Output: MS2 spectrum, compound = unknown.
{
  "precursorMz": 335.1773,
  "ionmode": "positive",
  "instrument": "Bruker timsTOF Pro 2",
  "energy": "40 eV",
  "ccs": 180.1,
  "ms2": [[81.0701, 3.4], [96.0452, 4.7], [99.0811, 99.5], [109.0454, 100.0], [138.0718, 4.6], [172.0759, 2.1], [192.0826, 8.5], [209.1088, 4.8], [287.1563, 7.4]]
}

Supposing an [M+H]+ ion, M works out to 335.1773 - 1.0073 = 334.1700 Da.
Formula: C18H23FN2O3, +2.3 ppm, RDBE 8 (one of 40 candidates at 10 ppm).
Peak-by-peak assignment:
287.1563 C17H20FN2O+, loss of CH4O2
209.1088 C11H14FN2O+, loss of C7H10O2
192.0826 C11H11FNO+, loss of C7H13NO2
109.0454 C7H6F+, loss of C11H18N2O3; fluorobenzyl
99.0811 C6H11O+, loss of C12H13FN2O2
The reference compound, CC1(C(=O)NC2CCN(Cc3ccc(F)cc3)C2=O)CCCOC1, has the formula C18H23FN2O3.
Be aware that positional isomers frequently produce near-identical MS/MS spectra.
